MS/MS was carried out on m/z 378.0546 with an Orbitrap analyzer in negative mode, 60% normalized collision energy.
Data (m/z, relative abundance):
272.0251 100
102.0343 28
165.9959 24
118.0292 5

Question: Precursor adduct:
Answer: [M-H]-
Question: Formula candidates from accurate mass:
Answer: C19H13N3O4S (-2.1 ppm), C12H15F5NO5P (+2.8 ppm), C19H11ClFN5O (-4.6 ppm); 79 CHNOPSFCl formulas within 5 ppm
Question: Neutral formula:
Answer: C19H13N3O4S
Question: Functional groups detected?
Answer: ester; aniline nitrogen; sulfonamide; benzene ring; pyridine
Question: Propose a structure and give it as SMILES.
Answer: O=C(Oc1ccc(NC2=NS(=O)(=O)c3ccccc32)cc1)c1cccnc1
